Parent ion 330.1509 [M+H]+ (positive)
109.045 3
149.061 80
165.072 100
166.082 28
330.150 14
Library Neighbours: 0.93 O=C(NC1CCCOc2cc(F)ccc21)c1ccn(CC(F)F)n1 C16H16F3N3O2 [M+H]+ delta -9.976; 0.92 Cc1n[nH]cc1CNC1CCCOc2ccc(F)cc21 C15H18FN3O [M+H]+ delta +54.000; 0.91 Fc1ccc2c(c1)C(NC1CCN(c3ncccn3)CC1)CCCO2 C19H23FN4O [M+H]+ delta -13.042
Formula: C19H20FNO3
Fragments: 165.072 C10H10FO+; 109.045 C7H6F+
Smiles: Fc1ccc2c(c1)C(NCc1cccc3c1OCCO3)CCCO2
Instrument: Bruker timsTOF Pro 2
Collision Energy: 20 eV
Ccs: 174.2
